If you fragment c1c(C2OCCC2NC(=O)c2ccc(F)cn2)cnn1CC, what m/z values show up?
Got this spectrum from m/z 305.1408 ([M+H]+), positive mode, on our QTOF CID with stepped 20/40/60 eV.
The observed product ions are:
#mz, RA, label
96.0249, 100, C5H3FN+
209.0726, 52, C10H10FN2O2+
287.1304, 35, C15H16FN4O+
109.0766, 31, 
124.0199, 27, C6H3FNO+
164.1185, 25, C9H14N3+
147.0923, 22, 
165.1031, 21, 
135.0896, 18, 
81.0449, 16, C4H5N2+
163.1109, 16, 
191.0620, 15, C10H8FN2O+
269.1201, 13, C15H14FN4+
119.0613, 11, 
137.0716, 10, 
76.0183, 9, C5H2N+
